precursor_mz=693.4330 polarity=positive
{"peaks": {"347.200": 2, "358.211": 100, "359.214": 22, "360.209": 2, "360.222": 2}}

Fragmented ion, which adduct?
[2M+Na]+
Which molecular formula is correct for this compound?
C18H29N3O3
For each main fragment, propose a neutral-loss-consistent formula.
358.211 C18H29N3NaO3+
Instrument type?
Bruker timsTOF Pro 2
Which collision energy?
40 eV
CCS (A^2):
261.4
